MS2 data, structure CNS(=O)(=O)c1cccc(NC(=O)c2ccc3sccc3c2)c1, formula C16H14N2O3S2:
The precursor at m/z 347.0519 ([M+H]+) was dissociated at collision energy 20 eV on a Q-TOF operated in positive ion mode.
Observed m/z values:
small (below 5%):
318.025 [C15H12NO3S2+],234.038 [C15H8NS+],230.031,258.025
medium (5-30%):
161.006 [C9H5OS+],254.049,316.010 [C15H10NO3S2+],219.068,135.027 [C8H7S+],213.034
large (above 30% of base peak):
252.049 [C15H10NOS+],347.053 [C16H15N2O3S2+]
Ion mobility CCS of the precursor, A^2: 185.6
